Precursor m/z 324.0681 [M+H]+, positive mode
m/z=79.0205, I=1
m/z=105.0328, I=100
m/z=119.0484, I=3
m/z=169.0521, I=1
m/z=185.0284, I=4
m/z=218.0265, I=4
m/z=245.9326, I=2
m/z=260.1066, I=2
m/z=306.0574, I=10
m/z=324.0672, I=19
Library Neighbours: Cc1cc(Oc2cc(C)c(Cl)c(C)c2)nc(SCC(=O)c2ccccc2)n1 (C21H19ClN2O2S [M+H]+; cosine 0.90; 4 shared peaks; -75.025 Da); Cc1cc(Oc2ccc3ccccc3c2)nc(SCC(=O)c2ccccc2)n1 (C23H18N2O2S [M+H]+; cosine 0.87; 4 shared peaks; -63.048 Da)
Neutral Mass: 323.0616
Formula: C18H13NO3S
Rdbe: 13
Smiles: O=C(CN1c2cccc3cccc(c23)S1(=O)=O)c1ccccc1
Instrument: Orbitrap ID-X
Collision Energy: NCE 15%
